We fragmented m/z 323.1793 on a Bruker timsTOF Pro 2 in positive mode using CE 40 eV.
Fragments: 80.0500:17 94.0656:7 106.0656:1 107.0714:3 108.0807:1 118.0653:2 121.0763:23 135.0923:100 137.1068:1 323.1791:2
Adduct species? [M+H]+
What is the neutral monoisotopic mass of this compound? 322.1715
Which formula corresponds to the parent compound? C17H26N2O2S
From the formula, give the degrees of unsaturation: 6
Q: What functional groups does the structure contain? sulfonamide, pyridine
SMILES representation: CC(c1ccncc1)N(C)S(=O)(=O)CC1CC2CCCCC21
